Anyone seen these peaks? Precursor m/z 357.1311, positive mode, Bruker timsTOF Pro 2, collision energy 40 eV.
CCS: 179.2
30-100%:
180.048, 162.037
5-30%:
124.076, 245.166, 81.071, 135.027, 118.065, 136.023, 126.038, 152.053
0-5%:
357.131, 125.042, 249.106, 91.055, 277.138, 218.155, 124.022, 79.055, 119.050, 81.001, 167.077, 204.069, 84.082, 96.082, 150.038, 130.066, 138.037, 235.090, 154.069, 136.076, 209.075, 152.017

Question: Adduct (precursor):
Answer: [M+H]+
Question: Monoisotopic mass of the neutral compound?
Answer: 356.1228
Question: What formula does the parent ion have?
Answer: C16H25N2O3S2+
Question: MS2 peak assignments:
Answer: 180.048 C9H10NOS+; 162.037 C9H8NS+; 124.076 C7H10NO+
Question: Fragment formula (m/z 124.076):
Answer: C7H10NO+
Question: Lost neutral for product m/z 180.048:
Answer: C7H15NO2S
Question: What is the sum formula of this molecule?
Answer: C16H24N2O3S2
Question: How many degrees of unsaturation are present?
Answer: 6
Question: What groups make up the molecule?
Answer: amide, piperidine, thiazole
Question: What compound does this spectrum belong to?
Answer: 1-(4-cyclopentyl-1,3-thiazole-5-carbonyl)-2-(methanesulfonylmethyl)piperidine
Question: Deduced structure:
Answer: CS(=O)(=O)CC1CCCCN1C(=O)c1scnc1C1CCCC1
